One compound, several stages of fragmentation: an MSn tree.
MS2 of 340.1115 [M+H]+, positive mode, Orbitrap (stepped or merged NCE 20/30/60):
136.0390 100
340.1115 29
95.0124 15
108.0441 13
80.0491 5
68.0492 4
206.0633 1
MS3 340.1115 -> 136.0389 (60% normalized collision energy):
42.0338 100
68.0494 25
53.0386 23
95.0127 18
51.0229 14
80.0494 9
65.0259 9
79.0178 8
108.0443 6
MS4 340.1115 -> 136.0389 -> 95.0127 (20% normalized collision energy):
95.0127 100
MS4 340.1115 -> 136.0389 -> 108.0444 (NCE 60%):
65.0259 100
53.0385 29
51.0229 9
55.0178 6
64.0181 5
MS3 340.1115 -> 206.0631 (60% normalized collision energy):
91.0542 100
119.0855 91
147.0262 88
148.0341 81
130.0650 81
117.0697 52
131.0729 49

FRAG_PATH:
C18H18N3O2S+ -(C11H12N2S)-> C7H6NO2+ -(C2H3N)-> C5H3O2+
C18H18N3O2S+ -(C11H12N2S)-> C7H6NO2+ -(CO)-> C6H6NO+
Q: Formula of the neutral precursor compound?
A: C18H17N3O2S
Q: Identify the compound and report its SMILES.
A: Cc1ccc(-c2nc(NC(=O)c3ccc(=O)n(C)c3)sc2C)cc1
